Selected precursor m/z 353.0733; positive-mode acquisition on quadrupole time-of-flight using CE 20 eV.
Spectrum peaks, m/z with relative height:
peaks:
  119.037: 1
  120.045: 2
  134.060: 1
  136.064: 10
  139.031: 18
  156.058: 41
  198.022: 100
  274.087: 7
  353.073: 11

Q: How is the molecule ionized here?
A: [M+H]+
Q: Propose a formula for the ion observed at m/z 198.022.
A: C8H8NO3S+
Q: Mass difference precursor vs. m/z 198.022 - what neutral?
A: C8H10ClN
Q: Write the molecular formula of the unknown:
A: C16H17ClN2O3S
Q: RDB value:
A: 9
Q: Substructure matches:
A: amide; aniline nitrogen; sulfonamide; benzene ring; aryl chloride
Q: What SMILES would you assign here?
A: CS(=O)(=O)Nc1ccccc1C(=O)NCCc1ccc(Cl)cc1
